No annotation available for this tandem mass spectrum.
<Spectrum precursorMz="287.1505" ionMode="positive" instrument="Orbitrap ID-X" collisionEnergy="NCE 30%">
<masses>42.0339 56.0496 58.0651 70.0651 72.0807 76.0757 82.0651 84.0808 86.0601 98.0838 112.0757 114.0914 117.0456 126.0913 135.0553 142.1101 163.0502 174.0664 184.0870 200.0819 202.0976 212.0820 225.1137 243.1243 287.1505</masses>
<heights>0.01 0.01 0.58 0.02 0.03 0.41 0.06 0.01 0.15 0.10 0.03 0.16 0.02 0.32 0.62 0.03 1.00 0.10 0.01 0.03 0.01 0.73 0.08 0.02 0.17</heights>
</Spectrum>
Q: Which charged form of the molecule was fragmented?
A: [M+H]+
Q: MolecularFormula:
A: C15H18N4O2
Q: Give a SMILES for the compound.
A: Cc1nc(C(=O)N2CC3OCCN(C)C3C2)ccc1C#N
